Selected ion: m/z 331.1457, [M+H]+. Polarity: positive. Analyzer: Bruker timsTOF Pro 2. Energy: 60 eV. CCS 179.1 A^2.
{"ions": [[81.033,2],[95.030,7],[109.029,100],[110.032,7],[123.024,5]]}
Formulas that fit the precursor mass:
C18H19FN2O3 (+1.4 ppm), C15H24Cl2N4 (+1.9 ppm), C16H21F3N2S (+2.0 ppm), C16H24FO4P (-3.6 ppm), C13H28ClFN2S2 (+5.4 ppm); 57 CHNOPSFCl formulas within 10 ppm
Formula:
C18H19FN2O3
Formula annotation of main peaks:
123.024 C7H4FO+; 109.029 C6H5O2+; 95.030 C6H4F+
Which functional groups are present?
amide; benzene ring; piperidine; furan; aryl fluoride
Translate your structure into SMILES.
Cc1occc1C(=O)N1CCC(NC(=O)c2ccc(F)cc2)CC1
